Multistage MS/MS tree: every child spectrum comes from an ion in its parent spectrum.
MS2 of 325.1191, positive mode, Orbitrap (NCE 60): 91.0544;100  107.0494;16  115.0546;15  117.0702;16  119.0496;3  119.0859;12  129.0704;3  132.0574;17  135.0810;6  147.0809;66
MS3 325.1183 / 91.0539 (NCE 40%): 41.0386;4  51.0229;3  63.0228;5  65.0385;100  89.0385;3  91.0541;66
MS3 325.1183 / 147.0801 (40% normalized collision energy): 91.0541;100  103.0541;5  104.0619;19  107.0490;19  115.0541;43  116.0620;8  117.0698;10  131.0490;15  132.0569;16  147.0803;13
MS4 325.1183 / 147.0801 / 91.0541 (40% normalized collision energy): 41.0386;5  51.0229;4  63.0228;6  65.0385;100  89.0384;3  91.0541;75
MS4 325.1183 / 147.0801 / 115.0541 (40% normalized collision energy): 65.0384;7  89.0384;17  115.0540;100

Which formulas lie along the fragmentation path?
C18H17N2O4+, minus C11H10N2O4 gives C7H7+
C18H17N2O4+, minus C8H6N2O3 gives C10H11O+, minus C3H4O gives C7H7+
C18H17N2O4+, minus C8H6N2O3 gives C10H11O+, minus CH4O gives C9H7+
{"adduct": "[M+H]+", "formula": "C18H16N2O4", "smiles": "COc1ccc(C2(C(=O)Nc3cc(-c4ccco4)no3)CC2)cc1", "name": "N-[3-(FURAN-2-YL)-1,2-OXAZOL-5-YL]-1-(4-METHOXYPHENYL)CYCLOPROPANE-1-CARBOXAMIDE"}
